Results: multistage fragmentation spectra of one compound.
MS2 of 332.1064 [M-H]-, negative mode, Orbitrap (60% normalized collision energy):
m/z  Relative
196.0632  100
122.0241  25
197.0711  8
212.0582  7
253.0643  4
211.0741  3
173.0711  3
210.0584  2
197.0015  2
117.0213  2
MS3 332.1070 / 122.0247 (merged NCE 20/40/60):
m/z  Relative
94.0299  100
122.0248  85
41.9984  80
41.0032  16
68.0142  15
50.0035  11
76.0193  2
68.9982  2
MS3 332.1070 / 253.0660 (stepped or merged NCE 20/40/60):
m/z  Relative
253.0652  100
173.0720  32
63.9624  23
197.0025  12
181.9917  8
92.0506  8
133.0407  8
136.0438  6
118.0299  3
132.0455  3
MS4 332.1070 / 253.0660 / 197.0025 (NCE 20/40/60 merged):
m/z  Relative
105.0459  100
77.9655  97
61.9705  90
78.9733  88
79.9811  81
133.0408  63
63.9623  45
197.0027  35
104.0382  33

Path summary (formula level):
C16H18N3O3S-, minus C5H5N gives C11H13N2O3S-, minus C4H8 gives C7H5N2O3S-
Q: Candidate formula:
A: C16H19N3O3S
Q: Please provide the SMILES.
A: CC(C)(C)NS(=O)(=O)c1ccc(NC(=O)c2ccncc2)cc1
